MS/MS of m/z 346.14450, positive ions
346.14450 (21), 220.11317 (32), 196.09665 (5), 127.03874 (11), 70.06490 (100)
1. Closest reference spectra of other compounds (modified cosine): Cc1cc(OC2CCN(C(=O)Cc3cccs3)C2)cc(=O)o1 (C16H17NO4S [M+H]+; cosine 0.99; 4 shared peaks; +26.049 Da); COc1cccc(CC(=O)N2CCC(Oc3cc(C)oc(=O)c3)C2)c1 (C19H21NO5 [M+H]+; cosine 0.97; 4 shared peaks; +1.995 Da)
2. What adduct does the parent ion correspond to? [M+H]+
3. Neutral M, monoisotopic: 345.1376
4. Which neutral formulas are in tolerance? C19H20FNO4 (-1.2 ppm), C13H28ClNO5S (-1.3 ppm), C12H17F2N7O3 (+3.3 ppm), C9H22Cl2FN9 (+3.8 ppm); 32 CHNOPSFCl formulas within 5 ppm
5. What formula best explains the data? C19H20FNO4
6. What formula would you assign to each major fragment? 220.11317 C13H15FNO+; 196.09665 C10H14NO3+; 127.03874 C6H7O3+; 70.06490 C4H8N+
7. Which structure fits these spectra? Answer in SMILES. Cc1cc(OC2CCN(C(=O)CCc3ccccc3F)C2)cc(=O)o1
8. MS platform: Orbitrap ID-X
9. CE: NCE 20
